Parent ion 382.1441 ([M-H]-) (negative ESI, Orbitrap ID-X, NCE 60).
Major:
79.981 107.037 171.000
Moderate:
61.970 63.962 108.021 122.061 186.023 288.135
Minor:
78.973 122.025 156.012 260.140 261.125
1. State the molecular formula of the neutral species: C17H25N3O5S
2. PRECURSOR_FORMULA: C17H24N3O5S-
3. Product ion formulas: 186.023 C7H8NO3S-, 171.000 C6H5NO3S-, 122.061 C7H8NO-, 107.037 C6H5NO-, 79.981 H2NO2S-
4. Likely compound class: Benzenoids > Benzene and substituted derivatives > Benzenesulfonamides
5. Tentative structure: S(N)(=O)(=O)c1cc(OC)c(OC)c(C(=O)NCC2CCCN2CC=C)c1
6. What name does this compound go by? Veralipride
